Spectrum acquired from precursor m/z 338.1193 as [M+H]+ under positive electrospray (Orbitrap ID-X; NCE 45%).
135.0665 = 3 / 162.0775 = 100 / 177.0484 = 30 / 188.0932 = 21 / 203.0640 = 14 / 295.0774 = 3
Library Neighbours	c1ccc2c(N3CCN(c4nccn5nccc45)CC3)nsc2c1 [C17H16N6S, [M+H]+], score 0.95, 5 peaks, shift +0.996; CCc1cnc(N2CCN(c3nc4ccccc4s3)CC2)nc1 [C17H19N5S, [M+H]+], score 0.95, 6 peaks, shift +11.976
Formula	C16H15N7S
Smiles	c1ccc2sc(N3CCN(c4ncnc5nc[nH]c45)CC3)nc2c1
